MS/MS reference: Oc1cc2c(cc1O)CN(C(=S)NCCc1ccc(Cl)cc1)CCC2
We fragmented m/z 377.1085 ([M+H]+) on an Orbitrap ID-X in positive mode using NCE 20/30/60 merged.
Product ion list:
MAJOR [over 30%]: 44.0495 [C2H6N+], 137.0596 [C8H9O2+], 180.1020 [C10H14NO2+]. MODERATE [5 to 30%]: 103.0540 [C8H7+], 117.0697 [C9H9+], 135.0804 [C9H11O+], 139.0308 [C8H8Cl+], 163.0753 [C10H11O2+], 206.0369, 222.0585 [C11H12NO2S+], 377.1079 [C19H22ClN2O2S+]. MINOR [up to 5%]: 145.0647 [C10H9O+].
